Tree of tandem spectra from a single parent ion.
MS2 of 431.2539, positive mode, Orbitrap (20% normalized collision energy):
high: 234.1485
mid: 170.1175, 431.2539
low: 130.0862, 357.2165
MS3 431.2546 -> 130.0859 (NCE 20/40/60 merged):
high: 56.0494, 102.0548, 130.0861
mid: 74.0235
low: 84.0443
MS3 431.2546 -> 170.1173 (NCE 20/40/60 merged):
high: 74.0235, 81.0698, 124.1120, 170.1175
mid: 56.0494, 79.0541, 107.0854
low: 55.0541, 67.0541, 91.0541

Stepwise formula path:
C24H35N2O5+ -(C18H23NO3)-> C6H12NO2+
C24H35N2O5+ -(C15H19NO3)-> C9H16NO2+
PRECURSOR_TYPE:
[M+H]+
Write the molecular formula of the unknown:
C24H34N2O5
Canonical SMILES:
CCOC(=O)C(CCc1ccccc1)NC(C)C(=O)N1C(C(=O)O)CC2CCCCC21
Molecule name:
trandolapril
